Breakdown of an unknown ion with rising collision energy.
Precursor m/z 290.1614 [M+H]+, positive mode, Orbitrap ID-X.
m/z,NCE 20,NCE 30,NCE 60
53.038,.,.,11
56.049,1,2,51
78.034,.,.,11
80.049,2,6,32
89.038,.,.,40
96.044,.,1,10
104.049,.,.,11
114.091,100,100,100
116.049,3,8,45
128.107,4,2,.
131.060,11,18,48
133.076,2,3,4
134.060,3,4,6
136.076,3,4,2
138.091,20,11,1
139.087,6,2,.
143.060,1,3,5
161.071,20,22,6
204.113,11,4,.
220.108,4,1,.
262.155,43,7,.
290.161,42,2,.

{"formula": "C14H19N5O2", "smiles": "CC1COCCN1Cc1cn(-c2ccnc(CO)c2)nn1"}
